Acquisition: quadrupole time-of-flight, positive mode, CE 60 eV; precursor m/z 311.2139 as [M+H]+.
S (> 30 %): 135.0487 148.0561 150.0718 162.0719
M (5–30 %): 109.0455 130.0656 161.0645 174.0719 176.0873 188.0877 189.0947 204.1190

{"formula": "C17H27FN2O2", "smiles": "CCC(CO)NC(C)c1cc(F)ccc1N1CCC(O)CC1"}
